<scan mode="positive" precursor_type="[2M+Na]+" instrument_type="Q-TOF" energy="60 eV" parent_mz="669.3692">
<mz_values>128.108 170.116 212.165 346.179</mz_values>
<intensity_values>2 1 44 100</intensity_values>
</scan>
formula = C18H26FNO3
precursor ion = C36H52F2N2NaO6+
fragments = 346.179 C18H26FNNaO3+; 212.165 C12H22NO2+
name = 4-(2-fluorophenoxy)-N-(oxan-4-yl)-N-(propan-2-yl)butanamide
smiles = CC(C)N(C(=O)CCCOc1ccccc1F)C1CCOCC1
